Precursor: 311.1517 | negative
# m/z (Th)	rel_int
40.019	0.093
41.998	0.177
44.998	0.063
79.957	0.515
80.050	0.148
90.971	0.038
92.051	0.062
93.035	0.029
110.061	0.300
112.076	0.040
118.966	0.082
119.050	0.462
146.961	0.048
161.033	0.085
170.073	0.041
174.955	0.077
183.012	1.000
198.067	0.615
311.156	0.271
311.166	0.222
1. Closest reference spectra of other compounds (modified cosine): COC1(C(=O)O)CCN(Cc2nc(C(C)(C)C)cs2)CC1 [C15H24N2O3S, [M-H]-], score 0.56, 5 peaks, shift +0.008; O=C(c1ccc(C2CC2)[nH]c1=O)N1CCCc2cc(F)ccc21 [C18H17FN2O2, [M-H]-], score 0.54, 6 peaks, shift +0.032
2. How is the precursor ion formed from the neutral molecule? [M-H]-
3. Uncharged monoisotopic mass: 312.1586
4. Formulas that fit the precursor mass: C14H29FO2S2 (-1.0 ppm), C10H20N10S (-1.1 ppm), C17H20N4O2 (+1.1 ppm), C12H23F3N4S (-1.8 ppm); 15 CHNOPSFCl formulas within 5 ppm
5. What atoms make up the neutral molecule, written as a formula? C17H20N4O2
6. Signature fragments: 41.998 = cyanate
7. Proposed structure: C(=O)(Nc1cccc(Cn2cccn2)c1)N1C2CCC1COC2
8. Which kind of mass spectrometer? Orbitrap ID-X, MSn scans merged into one pseudo-MS2
9. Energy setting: NCE 20/40/45/60 merged
